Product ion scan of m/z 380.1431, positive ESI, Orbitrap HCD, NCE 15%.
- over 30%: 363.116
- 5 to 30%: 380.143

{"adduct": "[M+H]+", "formula": "C21H21N3O2S", "precursor_ion": "C21H22N3O2S+", "smiles": "NC1CCCN(c2c(C=C3SC(=O)NC3=O)cccc2-c2ccccc2)C1"}
